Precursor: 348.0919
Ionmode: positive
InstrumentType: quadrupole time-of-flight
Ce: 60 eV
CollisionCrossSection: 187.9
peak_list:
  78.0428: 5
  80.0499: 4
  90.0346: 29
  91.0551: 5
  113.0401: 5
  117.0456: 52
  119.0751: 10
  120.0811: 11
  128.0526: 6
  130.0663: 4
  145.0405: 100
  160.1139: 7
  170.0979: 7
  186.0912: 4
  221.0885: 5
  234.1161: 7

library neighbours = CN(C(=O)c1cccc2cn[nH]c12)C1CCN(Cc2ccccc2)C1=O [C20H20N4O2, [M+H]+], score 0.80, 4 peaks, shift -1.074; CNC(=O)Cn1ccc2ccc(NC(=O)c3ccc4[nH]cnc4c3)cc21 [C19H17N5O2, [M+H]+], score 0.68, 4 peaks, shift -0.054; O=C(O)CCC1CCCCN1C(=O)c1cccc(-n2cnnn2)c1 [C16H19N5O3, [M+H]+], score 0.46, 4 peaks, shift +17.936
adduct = [M+H]+
formula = C14H18FNO6S
precursor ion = C14H19FNO6S+
fragments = 113.0401 C6H6FO+, 80.0499 C5H6N+
groups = carboxylic acid; methoxy; sulfonamide; benzene ring; aryl fluoride
smiles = COc1ccc(S(=O)(=O)NCC2(C(=O)O)CCOCC2)cc1F
